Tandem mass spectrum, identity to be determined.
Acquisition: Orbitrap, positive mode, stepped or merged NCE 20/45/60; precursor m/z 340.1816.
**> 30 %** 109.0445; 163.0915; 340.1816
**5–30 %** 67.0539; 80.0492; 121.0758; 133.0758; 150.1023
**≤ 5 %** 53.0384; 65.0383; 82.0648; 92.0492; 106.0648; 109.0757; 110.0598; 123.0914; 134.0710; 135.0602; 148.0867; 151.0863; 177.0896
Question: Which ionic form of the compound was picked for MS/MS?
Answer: [M+H]+
Question: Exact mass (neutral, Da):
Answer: 339.1747
Question: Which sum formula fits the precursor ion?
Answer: C20H23FN3O+
Question: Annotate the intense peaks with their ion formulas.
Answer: 163.0915 C11H12F+; 121.0758 C7H9N2+; 109.0445 C7H6F+
Question: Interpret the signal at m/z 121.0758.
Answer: C7H9N2+
Question: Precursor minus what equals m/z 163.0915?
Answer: C9H11N3O
Question: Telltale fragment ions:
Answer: 109.0445 = fluorobenzyl
Question: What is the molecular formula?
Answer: C20H22FN3O
Question: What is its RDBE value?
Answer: 11
Question: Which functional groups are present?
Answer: amide, benzene ring, pyrimidine, aryl fluoride
Question: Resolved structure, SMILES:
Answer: Cc1ncc2c(n1)CCN(C(=O)C1(c3cccc(F)c3)CCCC1)C2
